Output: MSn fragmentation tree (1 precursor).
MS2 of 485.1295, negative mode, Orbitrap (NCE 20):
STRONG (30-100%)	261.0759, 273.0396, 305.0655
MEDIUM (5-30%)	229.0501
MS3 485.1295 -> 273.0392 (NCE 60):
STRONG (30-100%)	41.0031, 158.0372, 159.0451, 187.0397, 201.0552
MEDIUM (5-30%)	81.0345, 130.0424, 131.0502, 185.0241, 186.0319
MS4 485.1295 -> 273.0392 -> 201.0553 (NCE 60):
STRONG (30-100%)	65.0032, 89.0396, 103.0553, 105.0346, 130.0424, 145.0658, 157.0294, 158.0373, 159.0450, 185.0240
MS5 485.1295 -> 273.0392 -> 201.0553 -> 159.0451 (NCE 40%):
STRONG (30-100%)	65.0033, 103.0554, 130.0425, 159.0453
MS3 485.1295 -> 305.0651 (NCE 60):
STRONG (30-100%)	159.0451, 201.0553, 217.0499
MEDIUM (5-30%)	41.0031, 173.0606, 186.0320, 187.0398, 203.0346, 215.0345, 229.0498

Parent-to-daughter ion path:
C21H25O13- -(C7H16O7)-> C14H9O6- -(C2O3)-> C12H9O3- -(C2H2O)-> C10H7O2-
C21H25O13- -(C6H12O6)-> C15H13O7-
Adduct: [M-H]-
Formula: C21H26O13
Class: Benzoxepines
Smiles: COC1CC(OC(O)C(O)C(O)C(O)C(O)CO)c2c(cc3cc(C)oc(=O)c3c2O)OC1=O
